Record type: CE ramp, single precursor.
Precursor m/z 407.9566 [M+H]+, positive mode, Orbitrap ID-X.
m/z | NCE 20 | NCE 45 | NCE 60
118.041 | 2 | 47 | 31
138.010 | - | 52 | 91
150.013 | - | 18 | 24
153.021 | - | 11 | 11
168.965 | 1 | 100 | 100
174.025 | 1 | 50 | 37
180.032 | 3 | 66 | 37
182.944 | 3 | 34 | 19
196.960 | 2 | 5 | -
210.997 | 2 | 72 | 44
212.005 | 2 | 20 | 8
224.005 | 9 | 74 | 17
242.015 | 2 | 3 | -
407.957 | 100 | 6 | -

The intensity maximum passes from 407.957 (C16H12BrClN3OS+) at low energy to 168.965 (C7H6Br+) at high energy.
{"formula": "C16H11BrClN3OS", "smiles": "O=C(CSc1n[nH]c(-c2ccccc2Cl)n1)c1ccc(Br)cc1"}
